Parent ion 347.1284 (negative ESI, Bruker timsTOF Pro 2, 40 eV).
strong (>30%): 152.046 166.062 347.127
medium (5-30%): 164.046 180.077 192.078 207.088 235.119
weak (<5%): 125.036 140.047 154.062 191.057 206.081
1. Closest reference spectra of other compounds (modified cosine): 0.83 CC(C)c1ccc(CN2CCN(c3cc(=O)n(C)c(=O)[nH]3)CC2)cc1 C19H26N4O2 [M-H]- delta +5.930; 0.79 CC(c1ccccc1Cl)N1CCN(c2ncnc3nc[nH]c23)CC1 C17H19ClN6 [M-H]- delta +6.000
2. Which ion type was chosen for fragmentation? [M-H]-
3. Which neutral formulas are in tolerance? C17H21ClN4O2 (+1.1 ppm), C11H21F4N4O2P (+5.3 ppm), C11H26Cl2N4O4 (+7.4 ppm); 81 CHNOPSFCl formulas within 10 ppm
4. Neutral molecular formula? C17H21ClN4O2
5. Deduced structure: CC(c1ccccc1Cl)N1CCN(c2cc(=O)n(C)c(=O)[nH]2)CC1
